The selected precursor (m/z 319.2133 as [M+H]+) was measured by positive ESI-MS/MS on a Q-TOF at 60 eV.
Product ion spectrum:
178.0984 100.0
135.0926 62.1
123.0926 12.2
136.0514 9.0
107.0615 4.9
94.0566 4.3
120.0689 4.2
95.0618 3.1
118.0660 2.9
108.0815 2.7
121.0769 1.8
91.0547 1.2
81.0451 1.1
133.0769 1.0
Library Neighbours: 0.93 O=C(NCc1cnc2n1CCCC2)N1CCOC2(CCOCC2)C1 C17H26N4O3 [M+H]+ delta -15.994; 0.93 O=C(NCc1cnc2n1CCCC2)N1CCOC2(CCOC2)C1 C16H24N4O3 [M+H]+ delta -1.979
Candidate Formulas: C10H26N10S (-0.7 ppm), C17H26N4O2 (+1.4 ppm), C14H27FN4O3 (-2.2 ppm), C16H31ClN2O2 (-4.3 ppm), C12H24F2N8 (-10.0 ppm); 15 CHNOPSFCl formulas within 10 ppm
Formula: C17H26N4O2
Name: N-({5H,6H,7H,8H-imidazo[1,2-a]pyridin-3-yl}methyl)-8-oxa-2-azaspiro[4.5]decane-2-carboxamide
Smiles: O=C(NCc1cnc2n1CCCC2)N1CCC2(CCOCC2)C1
